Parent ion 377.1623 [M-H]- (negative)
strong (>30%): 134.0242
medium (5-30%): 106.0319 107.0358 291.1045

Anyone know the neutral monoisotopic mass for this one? 378.1692. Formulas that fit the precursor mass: C18H31FO3S2 (-0.8 ppm), C21H22N4O3 (+1.0 ppm), C15H24F2N4O5 (-5.0 ppm), C18H32Cl2N2S (+8.6 ppm), C13H23FN6O6 (+8.6 ppm); 87 CHNOPSFCl formulas within 10 ppm. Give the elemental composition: C21H22N4O3. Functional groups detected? amide, benzene ring. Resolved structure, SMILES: CCNC(=O)COc1ccc(NC(=O)c2ccc3nc(C)c(C)nc3c2)cc1. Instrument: Bruker timsTOF Pro 2. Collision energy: 60 eV. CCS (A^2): 219.6.
